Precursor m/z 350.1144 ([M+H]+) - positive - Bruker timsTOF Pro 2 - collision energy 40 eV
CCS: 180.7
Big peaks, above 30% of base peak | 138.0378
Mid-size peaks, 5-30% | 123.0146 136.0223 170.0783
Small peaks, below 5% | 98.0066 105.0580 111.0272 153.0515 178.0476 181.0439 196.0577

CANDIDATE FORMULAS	C9H22ClFN5O4P (-3.1 ppm), C17H17F2N3OS (+3.1 ppm), C9H25ClN5O3PS (-9.5 ppm); 89 CHNOPSFCl formulas within 10 ppm
FORMULA	C17H17F2N3OS
PRECURSOR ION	C17H18F2N3OS+
SMILES	O=C(NC(c1nccs1)C1CC1)N1CCc2c(F)cc(F)cc2C1
NAME	N-[cyclopropyl(1,3-thiazol-2-yl)methyl]-5,7-difluoro-1,2,3,4-tetrahydroisoquinoline-2-carboxamide
